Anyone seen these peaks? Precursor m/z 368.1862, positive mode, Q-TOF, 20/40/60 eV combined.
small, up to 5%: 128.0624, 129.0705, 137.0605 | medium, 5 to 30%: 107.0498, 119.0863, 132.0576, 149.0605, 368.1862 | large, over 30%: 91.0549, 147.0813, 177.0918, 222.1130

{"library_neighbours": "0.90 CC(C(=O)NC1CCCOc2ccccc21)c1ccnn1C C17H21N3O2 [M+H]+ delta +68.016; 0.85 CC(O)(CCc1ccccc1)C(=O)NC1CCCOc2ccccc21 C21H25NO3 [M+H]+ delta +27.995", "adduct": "[M+H]+", "neutral_mass": "367.1784", "formula": "C22H25NO4", "groups": "amide, benzene ring", "smiles": "CC(C)(C(=O)NC1CCCOc2ccccc21)c1ccc2c(c1)OCCO2"}
